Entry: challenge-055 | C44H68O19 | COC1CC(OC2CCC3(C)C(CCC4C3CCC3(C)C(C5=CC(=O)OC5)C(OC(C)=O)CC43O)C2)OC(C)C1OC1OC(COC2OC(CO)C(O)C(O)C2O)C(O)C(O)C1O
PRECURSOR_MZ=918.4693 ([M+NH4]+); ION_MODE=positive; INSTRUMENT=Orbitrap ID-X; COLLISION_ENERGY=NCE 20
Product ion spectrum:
m/z 85.0282  9 [C4H5O2+] | 95.0490  18 | 113.0596  100 | 145.0495  24 [C6H9O4+] | 145.0859  8 | 163.0601  17 [C6H11O5+] | 189.0758  10 [C8H13O5+] | 257.1020  10 | 325.1130  23 [C12H21O10+] | 355.2266  6 [C23H31O3+] | 373.2373  24 [C23H33O4+] | 433.2585  18 [C25H37O6+].
